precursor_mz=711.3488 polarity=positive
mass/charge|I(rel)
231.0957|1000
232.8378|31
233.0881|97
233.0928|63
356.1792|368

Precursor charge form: [2M+H]+
Monoisotopic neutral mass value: 355.1718
Empirical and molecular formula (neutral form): C20H25N3OS
Note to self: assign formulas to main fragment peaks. 356.1792 C20H26N3OS+; 231.0957 C13H15N2S+
Annotation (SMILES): Cc1sc(NC(=O)CCC2CCNC2)nc1-c1ccc2c(c1)CCC2
Proper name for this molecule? N-[4-(2,3-dihydro-1H-inden-5-yl)-5-methyl-1,3-thiazol-2-yl]-3-(pyrrolidin-3-yl)propanamide
Instrument: Bruker timsTOF Pro 2
CE: stepped 20/40/60 eV
Collision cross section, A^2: 266.1
